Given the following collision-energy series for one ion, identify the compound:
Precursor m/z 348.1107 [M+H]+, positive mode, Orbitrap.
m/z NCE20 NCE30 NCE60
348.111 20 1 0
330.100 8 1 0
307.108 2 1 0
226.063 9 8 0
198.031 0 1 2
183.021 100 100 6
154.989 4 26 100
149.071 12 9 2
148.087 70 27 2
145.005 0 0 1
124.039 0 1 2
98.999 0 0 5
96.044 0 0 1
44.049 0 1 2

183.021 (C9H8ClO2+) rules the low-energy spectrum, and 154.989 (C7H4ClO2+) rules the high-energy one.
Which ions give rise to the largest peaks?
183.021 C9H8ClO2+, 154.989 C7H4ClO2+, 149.071 C8H9N2O+, 148.087 C8H10N3+
Formula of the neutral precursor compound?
C17H18ClN3O3
Best-matching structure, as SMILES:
CCOc1ccc(C(=O)NCCNC(=O)c2ccccn2)cc1Cl
